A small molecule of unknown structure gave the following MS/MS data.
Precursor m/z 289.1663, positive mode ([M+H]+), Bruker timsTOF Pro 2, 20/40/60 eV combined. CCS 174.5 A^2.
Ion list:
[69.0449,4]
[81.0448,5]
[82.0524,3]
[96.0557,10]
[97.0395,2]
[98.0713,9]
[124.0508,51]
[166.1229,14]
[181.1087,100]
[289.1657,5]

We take [M+H]+, so the intact neutral weighs 289.1663 - 1.0073 = 288.1590 Da.
Candidates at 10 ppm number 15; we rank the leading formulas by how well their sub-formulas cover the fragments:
C8H20N10S -1.0 ppm, 100%
C15H20N4O2 +1.4 ppm, 100%
C12H21FN4O3 -2.6 ppm, 100%
C10H21ClN8 +4.3 ppm, 100%
C13H25N2O3P -4.4 ppm, 100%
Coverage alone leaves C15H20N4O2 and C8H20N10S tied. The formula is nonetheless C15H20N4O2 (+1.4 ppm, RDBE 8).
Explained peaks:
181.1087 C8H13N4O+, loss of C7H8O
166.1229 C10H16NO+, loss of C5H5N3O
124.0508 C5H6N3O+, loss of C10H15NO
98.0713 C4H8N3+, loss of C11H13NO2
96.0557 C4H6N3+, loss of C11H15NO2
Cleavage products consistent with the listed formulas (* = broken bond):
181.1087 *C(C)CNC(=O)Nc1cnn(C)c1
166.1229 *NCC(C)Oc1cccc(C)c1
124.0508 *C(=O)Nc1cnn(C)c1
98.0713 *Nc1cnn(C)c1
This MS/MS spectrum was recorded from Cc1cccc(OC(C)CNC(=O)Nc2cnn(C)c2)c1, which has the formula C15H20N4O2.
